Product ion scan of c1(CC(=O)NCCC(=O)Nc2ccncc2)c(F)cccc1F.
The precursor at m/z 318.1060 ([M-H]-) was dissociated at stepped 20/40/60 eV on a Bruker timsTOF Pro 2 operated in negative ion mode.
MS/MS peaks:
peaks = {93.046: (51, "C5H5N2-"), 127.036: (16, "C7H5F2-"), 147.056: (15, "C8H7N2O-"), 149.028: (2, "C8H4FNO-"), 150.036: (100, "C8H5FNO-"), 164.083: (47, "C8H10N3O-"), 190.062: (4, "C9H8N3O2-"), 298.101: (12, "C16H13FN3O2-"), 318.108: (6, "C16H14F2N3O2-")}
